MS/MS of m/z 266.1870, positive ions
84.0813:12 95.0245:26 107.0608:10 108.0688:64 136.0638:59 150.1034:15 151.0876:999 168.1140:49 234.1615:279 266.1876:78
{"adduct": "[M+H]+", "candidate_formulas": "C7H23N9S (0.0 ppm), C11H24FN3O3 (-1.7 ppm), C14H23N3O2 (+2.6 ppm), C12H28NO3P (-3.6 ppm), C13H28ClNO2 (-4.3 ppm); 7 CHNOPSFCl formulas within 10 ppm", "formula": "C14H23N3O2", "fragments": "234.1615 C13H20N3O+, 151.0876 C8H11N2O+, 108.0688 C6H8N2+", "smiles": "COCC1CCC1NC(=O)c1cc(C(C)(C)C)n[nH]1", "instrument": "Bruker timsTOF Pro 2", "collision_energy": "20/40/60 eV combined", "ccs": "165.9"}
